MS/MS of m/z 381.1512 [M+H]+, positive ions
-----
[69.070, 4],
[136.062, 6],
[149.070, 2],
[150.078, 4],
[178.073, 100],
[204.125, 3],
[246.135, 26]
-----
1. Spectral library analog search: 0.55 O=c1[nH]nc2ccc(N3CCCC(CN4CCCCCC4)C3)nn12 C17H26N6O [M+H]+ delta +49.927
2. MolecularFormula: C15H20N6O6
3. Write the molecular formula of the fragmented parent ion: C15H21N6O6+
4. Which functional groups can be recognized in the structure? alcohol, nitro, imidazole, pyrimidine
5. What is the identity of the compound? Trabodenoson
6. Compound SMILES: O=[N+]([O-])OCC1OC(n2cnc3c(NC4CCCC4)ncnc32)C(O)C1O
7. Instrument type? Orbitrap ID-X
8. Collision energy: NCE 60
